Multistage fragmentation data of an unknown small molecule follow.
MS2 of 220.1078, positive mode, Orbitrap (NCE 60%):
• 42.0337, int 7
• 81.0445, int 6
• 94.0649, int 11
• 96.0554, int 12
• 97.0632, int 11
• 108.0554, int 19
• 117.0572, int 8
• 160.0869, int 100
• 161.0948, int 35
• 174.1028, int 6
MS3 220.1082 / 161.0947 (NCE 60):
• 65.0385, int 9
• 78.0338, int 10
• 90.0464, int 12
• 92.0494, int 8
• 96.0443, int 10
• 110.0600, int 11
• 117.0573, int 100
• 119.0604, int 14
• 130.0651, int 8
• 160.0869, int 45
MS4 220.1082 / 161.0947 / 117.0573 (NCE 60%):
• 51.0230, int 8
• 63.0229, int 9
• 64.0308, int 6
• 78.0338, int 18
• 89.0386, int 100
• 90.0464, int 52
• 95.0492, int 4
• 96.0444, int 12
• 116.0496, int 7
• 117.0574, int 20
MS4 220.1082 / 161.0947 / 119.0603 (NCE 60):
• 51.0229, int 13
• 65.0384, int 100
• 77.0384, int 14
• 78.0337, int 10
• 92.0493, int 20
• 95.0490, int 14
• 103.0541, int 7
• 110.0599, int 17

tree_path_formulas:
C11H14N3O2+, minus C2H3O2 gives C9H11N3+, minus CH4N2 gives C8H7N+
C11H14N3O2+, minus C2H3O2 gives C9H11N3+, minus C2H4N gives C7H7N2+
What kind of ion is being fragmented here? [M+H]+. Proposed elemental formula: C11H13N3O2. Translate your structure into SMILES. Cc1cc(C(=O)O)c(C)n1-c1ccn(C)n1.
